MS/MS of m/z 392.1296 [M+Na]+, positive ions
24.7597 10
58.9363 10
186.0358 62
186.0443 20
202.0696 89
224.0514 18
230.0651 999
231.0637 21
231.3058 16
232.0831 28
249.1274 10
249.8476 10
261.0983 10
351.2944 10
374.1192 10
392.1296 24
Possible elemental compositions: C16H18F3N5O2 (-2.4 ppm), C20H26Cl2FN (-6.1 ppm), C18H27NO3S2 (-7.7 ppm); 81 CHNOPSFCl formulas within 10 ppm. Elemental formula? C16H18F3N5O2. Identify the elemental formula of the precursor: C16H18F3N5NaO2+. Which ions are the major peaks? 230.0651 C8H9N5NaO2+, 202.0696 C7H9N5NaO+. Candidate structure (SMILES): O=C(Cn1nnn(-c2ccccc2)c1=O)NC1CCC(C(F)(F)F)CC1. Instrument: Bruker timsTOF Pro 2. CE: 40 eV. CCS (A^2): 197.3.
